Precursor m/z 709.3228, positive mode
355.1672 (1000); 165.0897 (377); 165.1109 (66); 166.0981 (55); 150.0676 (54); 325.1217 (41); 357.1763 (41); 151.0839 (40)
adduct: [2M+H]+
formula: C20H22N2O4
smiles: COc1ccc(CCN(C)C(=O)COc2cccc(C#N)c2)cc1OC
instrument: Bruker timsTOF Pro 2
collision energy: 20/40/60 eV combined
